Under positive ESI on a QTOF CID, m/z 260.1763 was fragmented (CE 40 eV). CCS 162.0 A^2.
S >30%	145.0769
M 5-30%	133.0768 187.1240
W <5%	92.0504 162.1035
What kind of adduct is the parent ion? [M+H]+. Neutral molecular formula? C15H21N3O. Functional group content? amide; benzene ring; imidazole. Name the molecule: N-{2-[1-(propan-2-yl)-1H-1,3-benzodiazol-2-yl]ethyl}propanamide. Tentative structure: CCC(=O)NCCc1nc2ccccc2n1C(C)C.
